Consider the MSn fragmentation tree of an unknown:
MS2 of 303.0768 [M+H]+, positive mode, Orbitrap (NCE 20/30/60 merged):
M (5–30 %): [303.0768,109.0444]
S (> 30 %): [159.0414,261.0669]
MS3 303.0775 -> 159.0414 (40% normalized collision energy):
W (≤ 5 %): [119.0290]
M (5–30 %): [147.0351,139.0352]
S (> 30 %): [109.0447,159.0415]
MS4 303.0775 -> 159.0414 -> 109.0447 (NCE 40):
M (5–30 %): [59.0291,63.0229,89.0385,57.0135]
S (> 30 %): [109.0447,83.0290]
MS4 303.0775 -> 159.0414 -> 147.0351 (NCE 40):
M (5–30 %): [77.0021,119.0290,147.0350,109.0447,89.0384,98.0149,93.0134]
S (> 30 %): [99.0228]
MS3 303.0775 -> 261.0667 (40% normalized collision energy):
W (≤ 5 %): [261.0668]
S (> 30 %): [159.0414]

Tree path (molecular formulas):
C13H14F3N2OS+ -(C5H8N2OS)-> C8H6F3+ -(CF2)-> C7H6F+
C13H14F3N2OS+ -(C2H2O)-> C11H12F3N2S+
{"formula": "C13H13F3N2OS", "smiles": "N1(C(C)=O)CCN=C1SCc1cccc(C(F)(F)F)c1"}
